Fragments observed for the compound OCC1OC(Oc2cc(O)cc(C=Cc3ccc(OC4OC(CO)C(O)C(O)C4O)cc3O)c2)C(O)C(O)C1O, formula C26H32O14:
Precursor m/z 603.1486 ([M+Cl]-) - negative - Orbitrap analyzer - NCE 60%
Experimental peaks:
ABUNDANT [above 30% of base peak]: 175.0760	225.0551	243.0656
LESS ABUNDANT [5-30%]: 159.0447	181.0654	185.0237	199.0758	201.0552
